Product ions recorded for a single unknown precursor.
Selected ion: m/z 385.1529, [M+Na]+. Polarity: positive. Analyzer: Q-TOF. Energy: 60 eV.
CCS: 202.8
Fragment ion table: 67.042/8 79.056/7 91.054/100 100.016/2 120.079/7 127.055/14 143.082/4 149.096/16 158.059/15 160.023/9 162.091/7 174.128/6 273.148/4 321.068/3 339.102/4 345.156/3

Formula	C22H22N2O3
Smiles	CCc1ccc(-c2ccc(C(=O)Nc3ccccc3C(=O)N(C)C)o2)cc1
